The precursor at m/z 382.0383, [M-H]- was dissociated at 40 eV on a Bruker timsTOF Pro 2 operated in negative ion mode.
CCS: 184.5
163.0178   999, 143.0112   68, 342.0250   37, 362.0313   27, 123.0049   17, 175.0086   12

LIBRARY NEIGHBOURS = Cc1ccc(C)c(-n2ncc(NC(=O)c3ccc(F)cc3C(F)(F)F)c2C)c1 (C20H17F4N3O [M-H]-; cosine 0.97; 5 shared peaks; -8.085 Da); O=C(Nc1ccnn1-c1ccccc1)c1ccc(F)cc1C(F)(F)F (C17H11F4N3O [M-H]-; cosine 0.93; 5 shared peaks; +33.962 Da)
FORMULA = C17H10ClF4N3O
FRAGMENTS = 342.0250 C17H7ClF2N3O-; 163.0178 C7H3F4-; 143.0112 C7H2F3-
SMILES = O=C(Nc1ccn(-c2ccccc2Cl)n1)c1ccc(F)cc1C(F)(F)F
